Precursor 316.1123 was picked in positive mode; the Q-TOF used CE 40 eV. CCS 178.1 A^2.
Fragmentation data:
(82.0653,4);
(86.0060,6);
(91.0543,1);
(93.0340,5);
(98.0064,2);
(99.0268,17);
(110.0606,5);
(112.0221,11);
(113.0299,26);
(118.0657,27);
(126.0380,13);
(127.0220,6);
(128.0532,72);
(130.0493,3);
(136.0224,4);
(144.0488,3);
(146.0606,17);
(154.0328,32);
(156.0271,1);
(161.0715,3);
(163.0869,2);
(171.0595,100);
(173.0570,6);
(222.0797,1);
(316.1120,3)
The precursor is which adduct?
[M+H]+
Report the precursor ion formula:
C16H18N3O2S+
Proposed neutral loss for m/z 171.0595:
C9H7NO
Formula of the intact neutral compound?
C16H17N3O2S
Functional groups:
amide, lactam, benzene ring, thiazole
SMILES:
N(C(=O)c1scnc1C(C)C)C1Cc2ccccc2NC1=O
